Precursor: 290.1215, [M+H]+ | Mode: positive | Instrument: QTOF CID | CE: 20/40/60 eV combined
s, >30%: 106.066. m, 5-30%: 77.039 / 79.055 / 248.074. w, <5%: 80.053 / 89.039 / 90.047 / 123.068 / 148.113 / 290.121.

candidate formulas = C8H21ClFN5OS (+1.0 ppm), C16H19NO2S (+2.0 ppm), C10H22Cl2FN3O (+6.3 ppm), C8H16ClN9O (-8.3 ppm); 27 CHNOPSFCl formulas within 10 ppm
formula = C16H19NO2S
smiles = CC(C)Nc1cccc(CS(=O)(=O)c2ccccc2)c1
